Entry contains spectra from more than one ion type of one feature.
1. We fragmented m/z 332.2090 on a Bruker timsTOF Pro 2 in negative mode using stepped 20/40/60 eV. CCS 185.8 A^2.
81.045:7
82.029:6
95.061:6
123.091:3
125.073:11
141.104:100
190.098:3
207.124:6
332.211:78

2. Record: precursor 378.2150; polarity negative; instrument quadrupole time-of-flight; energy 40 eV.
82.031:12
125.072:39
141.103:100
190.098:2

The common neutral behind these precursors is 333.2163 from 332.2090 as [M-H]-, 333.2168 from 378.2150 as [M+HCOO]-.
{"formula": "C17H27N5O2", "fragments": "from the [M+HCOO]- precursor, 141.103 C7H13N2O-; 125.072 C6H9N2O-; 82.031 C4H4NO-", "smiles": "CN1C(=O)CCC(NC(=O)NC2CCCCC2)C1c1ccnn1C"}
